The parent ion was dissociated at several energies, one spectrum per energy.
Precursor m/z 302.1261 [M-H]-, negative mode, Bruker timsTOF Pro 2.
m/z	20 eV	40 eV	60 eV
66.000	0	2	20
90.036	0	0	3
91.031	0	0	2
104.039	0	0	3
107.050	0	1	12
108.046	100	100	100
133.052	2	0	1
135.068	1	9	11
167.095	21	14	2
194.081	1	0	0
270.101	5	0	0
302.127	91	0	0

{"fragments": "167.095 C7H11N4O-; 135.068 C6H7N4-; 108.046 C6H6NO-; 66.000 C3NO-", "formula": "C14H17N5O3", "smiles": "COC1CN(C(=O)c2cc(C3CC3)on2)CC1c1c[nH]nn1"}
